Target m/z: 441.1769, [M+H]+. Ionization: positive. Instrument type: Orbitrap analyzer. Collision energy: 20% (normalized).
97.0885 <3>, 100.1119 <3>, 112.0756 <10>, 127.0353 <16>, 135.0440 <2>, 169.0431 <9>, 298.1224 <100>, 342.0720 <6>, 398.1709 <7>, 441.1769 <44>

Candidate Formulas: C20H26F2N4O3S (+0.6 ppm), C23H25FN4O2S (+3.2 ppm), C12H25FN10O5S (-4.1 ppm); 103 CHNOPSFCl formulas within 5 ppm
Formula: C20H26F2N4O3S
Precursor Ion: C20H27F2N4O3S+
Smiles: CCCn1cc(C(=O)NCc2ccc(F)cc2F)c(S(=O)(=O)N2CCC(C)CC2)n1
Name: N-[(2,4-DIFLUOROPHENYL)METHYL]-3-[(4-METHYLPIPERIDIN-1-YL)SULFONYL]-1-PROPYL-1H-PYRAZOLE-4-CARBOXAMIDE
